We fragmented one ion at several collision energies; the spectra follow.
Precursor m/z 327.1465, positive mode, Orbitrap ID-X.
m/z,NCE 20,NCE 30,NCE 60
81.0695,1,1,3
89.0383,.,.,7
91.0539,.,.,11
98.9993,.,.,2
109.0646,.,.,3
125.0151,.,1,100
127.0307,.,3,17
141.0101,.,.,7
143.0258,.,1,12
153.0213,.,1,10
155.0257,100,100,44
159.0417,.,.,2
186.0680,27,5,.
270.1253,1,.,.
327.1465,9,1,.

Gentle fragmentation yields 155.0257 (C8H8ClO+) as the main ion, while stronger fragmentation makes 125.0151 (C7H6Cl+) the main ion.
Q: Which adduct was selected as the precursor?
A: [M+H]+
Q: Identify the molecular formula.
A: C16H23ClN2O3
Q: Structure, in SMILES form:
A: O=C(NC1CCCOCC1)N(C)Cc1cc(Cl)ccc1OC
